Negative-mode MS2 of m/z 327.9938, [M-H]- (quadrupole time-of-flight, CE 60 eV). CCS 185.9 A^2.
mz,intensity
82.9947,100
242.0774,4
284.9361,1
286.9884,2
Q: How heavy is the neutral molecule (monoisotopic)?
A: 329.0003
Q: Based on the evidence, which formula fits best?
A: C10H10F3NO4S2
Q: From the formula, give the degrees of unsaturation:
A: 5
Q: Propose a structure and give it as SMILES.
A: O=C(O)C1(C(F)(F)F)CCN(S(=O)(=O)c2cccs2)C1
